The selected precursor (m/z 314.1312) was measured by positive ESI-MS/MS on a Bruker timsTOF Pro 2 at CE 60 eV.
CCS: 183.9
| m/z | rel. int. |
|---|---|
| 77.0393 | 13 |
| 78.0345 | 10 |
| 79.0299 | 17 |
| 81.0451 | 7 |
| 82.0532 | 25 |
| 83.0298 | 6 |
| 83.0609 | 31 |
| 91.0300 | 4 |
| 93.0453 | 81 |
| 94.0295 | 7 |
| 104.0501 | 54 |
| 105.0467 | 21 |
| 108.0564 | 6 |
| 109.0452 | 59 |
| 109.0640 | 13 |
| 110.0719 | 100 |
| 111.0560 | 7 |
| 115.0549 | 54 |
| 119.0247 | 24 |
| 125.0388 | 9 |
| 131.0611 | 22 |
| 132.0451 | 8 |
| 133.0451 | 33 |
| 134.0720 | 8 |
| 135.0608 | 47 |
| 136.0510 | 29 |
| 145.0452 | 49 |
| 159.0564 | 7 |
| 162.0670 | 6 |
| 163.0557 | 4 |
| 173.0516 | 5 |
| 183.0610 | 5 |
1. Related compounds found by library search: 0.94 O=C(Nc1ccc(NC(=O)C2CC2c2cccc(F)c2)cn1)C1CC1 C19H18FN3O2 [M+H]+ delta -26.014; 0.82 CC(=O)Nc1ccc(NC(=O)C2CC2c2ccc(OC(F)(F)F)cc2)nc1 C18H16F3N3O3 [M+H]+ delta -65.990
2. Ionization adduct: [M+H]+
3. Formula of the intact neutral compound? C17H16FN3O2
4. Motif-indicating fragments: 109.0452 = fluorobenzyl
5. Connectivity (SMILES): CC(=O)Nc1ccc(NC(=O)C2CC2c2ccc(F)cc2)nc1
